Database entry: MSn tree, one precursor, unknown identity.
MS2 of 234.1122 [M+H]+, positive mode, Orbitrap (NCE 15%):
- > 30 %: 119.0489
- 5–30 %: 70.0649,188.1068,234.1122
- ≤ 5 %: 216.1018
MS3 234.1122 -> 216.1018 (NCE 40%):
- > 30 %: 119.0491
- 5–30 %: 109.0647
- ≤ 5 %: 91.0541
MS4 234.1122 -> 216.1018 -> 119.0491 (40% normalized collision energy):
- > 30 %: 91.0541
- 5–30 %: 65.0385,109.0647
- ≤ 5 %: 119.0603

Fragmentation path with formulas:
C13H16NO3+ -(H2O)-> C13H14NO2+ -(C5H7NO)-> C8H7O+
{"formula": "C13H15NO3", "smiles": "Cc1cccc(C(=O)NC2(C(=O)O)CCC2)c1"}
